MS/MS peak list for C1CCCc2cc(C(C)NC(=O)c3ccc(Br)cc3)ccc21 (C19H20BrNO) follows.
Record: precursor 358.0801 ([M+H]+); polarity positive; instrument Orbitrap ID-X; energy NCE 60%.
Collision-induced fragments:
     mass  Relative
-------------------
  91.0538         4
 115.0539         3
 117.0694        94
 129.0694         2
 130.0773         5
 131.0851        38
 159.1164       100
 182.9436         8
